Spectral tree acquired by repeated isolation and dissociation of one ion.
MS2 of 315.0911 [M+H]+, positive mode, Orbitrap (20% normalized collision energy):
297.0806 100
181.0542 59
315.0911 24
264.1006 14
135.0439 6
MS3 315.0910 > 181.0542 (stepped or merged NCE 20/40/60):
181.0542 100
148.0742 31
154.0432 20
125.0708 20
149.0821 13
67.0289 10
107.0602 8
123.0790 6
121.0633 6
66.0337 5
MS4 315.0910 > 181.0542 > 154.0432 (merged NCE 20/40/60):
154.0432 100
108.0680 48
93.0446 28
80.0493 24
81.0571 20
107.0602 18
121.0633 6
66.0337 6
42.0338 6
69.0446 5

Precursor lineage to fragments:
C15H15N4O2S+ -(C8H6O2)-> C7H9N4S+ -(CHN)-> C6H8N3S+
formula: C15H14N4O2S
smiles: Cc1cc(C)n2nc(SCc3ccccc3C(=O)O)nc2n1
